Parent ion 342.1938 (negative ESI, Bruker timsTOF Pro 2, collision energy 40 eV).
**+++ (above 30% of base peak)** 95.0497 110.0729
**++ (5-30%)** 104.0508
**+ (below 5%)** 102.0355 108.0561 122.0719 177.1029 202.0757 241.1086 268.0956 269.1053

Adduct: [M-H]-
Formula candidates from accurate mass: C18H25N5O2 (+0.7 ppm), C10H29N7O4S (+2.6 ppm), C18H30FNO2S (+8.6 ppm); 28 CHNOPSFCl formulas within 10 ppm
Which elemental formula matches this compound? C18H25N5O2
Key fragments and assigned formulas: 110.0729 C5H8N3-; 108.0561 C5H6N3-; 104.0508 C7H6N-; 102.0355 C7H4N-; 95.0497 C6H7O-
Rings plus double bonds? 9
Assigned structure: CCN(CC)C(=O)C(NC(=O)Nc1cc(C)nn1C)c1ccccc1
